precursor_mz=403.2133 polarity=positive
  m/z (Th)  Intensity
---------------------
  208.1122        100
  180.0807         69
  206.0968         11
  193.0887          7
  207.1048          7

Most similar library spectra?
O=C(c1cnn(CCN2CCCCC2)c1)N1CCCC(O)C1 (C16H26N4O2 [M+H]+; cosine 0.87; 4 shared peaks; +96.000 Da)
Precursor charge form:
[M+H]+
Mass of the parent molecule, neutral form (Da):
402.2056
Which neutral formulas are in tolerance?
C13H31FN6O5S (-0.1 ppm), C15H28FN8O2P (+0.8 ppm), C24H26N4O2 (+1.1 ppm), C16H30N6O4S (+2.7 ppm), C14H32FN4O6P (+4.2 ppm); 47 CHNOPSFCl formulas within 5 ppm
Anyone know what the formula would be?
C24H26N4O2
Which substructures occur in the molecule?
amide, benzene ring, pyridine, pyrazole
Predicted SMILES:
CCN(C(=O)c1cc2n(n1)CCCO2)C(c1cccnc1)c1ccc2c(c1)CCC2
Instrument:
Orbitrap ID-X
CE:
60% (normalized)
